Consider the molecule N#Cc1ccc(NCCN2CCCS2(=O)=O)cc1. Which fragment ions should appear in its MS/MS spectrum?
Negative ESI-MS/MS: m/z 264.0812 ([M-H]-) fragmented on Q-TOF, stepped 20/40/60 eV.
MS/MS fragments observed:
strong (>30%): 120.0120 [C3H6NO2S-]
medium (5-30%): 91.9811 [CH2NO2S-] 264.0813 [C12H14N3O2S-] 64.9707 [HO2S-] 200.1199 [C12H14N3-]
weak (<5%): 63.9627 [O2S-] 117.0450 [C7H5N2-] 198.1037 [C12H12N3-]
CCS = 158.6
